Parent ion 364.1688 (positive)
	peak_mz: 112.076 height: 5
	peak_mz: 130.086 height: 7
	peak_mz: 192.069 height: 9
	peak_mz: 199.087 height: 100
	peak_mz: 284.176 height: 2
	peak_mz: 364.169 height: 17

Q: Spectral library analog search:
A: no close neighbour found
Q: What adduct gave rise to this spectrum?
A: [M+H]+
Q: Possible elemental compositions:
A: C18H25N3O3S (-0.4 ppm), C19H26NO4P (+4.3 ppm), C16H30NO4PS (-4.9 ppm); 35 CHNOPSFCl formulas within 5 ppm
Q: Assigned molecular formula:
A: C18H25N3O3S
Q: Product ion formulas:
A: 199.087 C12H11N2O+, 192.069 C7H14NO3S+, 112.076 C6H10NO+
Q: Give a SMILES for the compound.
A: c1(-n2ncc(C(=O)N(C)CC(C)(C)S(C)(=O)=O)c2C)ccccc1C
Q: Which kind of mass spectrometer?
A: Orbitrap ID-X
Q: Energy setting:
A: NCE 20%
